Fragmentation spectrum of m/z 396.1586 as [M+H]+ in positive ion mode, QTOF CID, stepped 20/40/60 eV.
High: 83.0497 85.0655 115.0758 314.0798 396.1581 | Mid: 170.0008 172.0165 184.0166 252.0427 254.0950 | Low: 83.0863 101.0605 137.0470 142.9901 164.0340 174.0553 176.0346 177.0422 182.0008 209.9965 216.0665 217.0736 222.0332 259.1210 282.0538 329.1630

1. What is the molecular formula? C20H26ClNO5
2. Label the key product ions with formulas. 314.0798 C14H17ClNO5+, 254.0950 C13H17ClNO2+, 184.0166 C8H7ClNO2+, 172.0165 C7H7ClNO2+, 170.0008 C7H5ClNO2+, 115.0758 C6H11O2+, 85.0655 C5H9O+, 83.0497 C5H7O+
3. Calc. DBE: 8
4. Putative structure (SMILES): COC(C(=O)N(c1cc2c(cc1Cl)OCO2)C1CCCCC1)C1CCOC1
